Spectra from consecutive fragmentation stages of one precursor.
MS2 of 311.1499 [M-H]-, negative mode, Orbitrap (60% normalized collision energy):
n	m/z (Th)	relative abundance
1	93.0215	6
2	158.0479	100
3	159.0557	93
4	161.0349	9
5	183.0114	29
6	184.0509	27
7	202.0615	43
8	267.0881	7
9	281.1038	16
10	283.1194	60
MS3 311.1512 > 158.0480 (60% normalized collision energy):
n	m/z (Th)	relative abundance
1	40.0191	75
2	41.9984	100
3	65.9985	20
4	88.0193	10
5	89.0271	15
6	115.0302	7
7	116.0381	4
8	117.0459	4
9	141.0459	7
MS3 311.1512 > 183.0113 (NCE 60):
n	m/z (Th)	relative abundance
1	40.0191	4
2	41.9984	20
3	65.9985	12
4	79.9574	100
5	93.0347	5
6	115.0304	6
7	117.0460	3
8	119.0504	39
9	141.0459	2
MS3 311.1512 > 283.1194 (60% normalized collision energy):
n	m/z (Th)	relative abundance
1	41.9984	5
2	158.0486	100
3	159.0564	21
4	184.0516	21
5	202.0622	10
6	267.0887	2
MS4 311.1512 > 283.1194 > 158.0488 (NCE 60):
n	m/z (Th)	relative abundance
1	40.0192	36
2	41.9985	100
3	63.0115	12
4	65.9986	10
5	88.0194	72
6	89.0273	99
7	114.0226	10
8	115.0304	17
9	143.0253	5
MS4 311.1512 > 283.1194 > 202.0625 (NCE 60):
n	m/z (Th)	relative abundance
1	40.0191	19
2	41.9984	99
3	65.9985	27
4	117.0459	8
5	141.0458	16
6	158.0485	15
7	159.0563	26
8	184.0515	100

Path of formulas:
C17H19N4O2- -(C8H13N2O)-> C9H6N2O-
C17H19N4O2- -(C2H4)-> C15H15N4O2- -(C6H9N2O)-> C9H6N2O-
C17H19N4O2- -(C2H4)-> C15H15N4O2- -(C5H7N)-> C10H8N3O2-
- Empirical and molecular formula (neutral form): C17H20N4O2
- Please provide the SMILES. Cc1nc2cc(C(=O)NC3CCNC34CCC4)ccc2c(=O)[nH]1
